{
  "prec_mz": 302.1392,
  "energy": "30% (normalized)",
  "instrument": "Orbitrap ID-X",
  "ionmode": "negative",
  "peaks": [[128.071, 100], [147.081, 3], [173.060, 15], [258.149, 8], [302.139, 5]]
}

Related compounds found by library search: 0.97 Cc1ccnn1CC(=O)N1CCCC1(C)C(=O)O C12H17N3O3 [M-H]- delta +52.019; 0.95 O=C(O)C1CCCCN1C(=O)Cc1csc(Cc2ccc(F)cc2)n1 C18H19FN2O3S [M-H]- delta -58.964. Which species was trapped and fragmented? [M-H]-. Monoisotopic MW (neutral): 303.1471. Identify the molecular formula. C17H21NO4. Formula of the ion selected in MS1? C17H20NO4-. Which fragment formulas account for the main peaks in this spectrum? 258.149 C16H20NO2-, 173.060 C11H9O2-, 128.071 C6H10NO2-. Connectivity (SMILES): C1(C(=O)O)CCCN(C(=O)C2CCCc3c(O)cccc32)C1.
